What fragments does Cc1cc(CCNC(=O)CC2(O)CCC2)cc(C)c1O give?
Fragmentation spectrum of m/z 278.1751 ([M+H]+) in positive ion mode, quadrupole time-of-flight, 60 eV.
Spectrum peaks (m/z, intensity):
strong: 77.039 [C6H5+], 79.055 [C6H7+], 91.055 [C7H7+], 105.070 [C8H9+], 115.055 [C9H7+], 116.062 [C9H8+]
medium: 93.071 [C7H9+], 103.055 [C8H7+], 119.086 [C9H11+], 133.065 [C9H9O+], 134.073 [C9H10O+], 149.096 [C10H13O+]
CCS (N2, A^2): 169.2
